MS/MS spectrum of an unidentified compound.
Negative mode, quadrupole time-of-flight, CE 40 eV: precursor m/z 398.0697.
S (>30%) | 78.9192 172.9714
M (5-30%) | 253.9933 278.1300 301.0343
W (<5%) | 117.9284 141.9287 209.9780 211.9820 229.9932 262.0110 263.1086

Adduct [M-H]- -> M = 398.0697 + 1.0073 = 399.0770 Da
Elemental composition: C17H20BrF2N3O, +3.0 ppm, RDBE 8.
Annotated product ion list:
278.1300 C17H16N3O-, loss of BrF2H3
253.9933 C9H9BrN3O-, loss of C8H10F2
229.9932 C7H9BrN3O-, loss of C10H10F2
172.9714 C5H6BrN2-, loss of C12H13F2NO
141.9287 C4HBrN-, loss of C13H18F2N2O
78.9192 Br-, loss of C17H19F2N3O; bromide
With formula C17H20BrF2N3O, the structure that explains the spectrum is CCc1n[nH]c(C(=O)N(C)C(CCc2ccccc2)C(F)F)c1Br.
